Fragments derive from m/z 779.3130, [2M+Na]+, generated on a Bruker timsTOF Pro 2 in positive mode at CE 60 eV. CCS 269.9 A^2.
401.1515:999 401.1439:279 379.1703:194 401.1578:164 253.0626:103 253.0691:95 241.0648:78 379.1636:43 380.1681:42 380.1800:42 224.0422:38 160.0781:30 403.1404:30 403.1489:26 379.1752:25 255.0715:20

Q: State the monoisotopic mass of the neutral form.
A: 378.1613
Q: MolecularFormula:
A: C19H26N2O4S
Q: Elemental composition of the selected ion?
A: C38H52N4NaO8S2+
Q: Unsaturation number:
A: 8
Q: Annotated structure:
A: CC(=O)N1CCc2ccc(S(=O)(=O)N3CCC4(CCOCC4)C3C)cc21
